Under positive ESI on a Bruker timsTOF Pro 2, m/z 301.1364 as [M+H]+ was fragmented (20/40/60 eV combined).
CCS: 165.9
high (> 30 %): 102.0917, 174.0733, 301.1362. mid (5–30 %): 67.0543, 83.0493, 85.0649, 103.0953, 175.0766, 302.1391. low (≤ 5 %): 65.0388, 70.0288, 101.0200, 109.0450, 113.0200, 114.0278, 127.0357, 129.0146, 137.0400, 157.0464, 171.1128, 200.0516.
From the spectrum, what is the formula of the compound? C14H18F2N2O3. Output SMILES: O=C(NCCOc1ccc(F)cc1F)NCC1CCOC1.
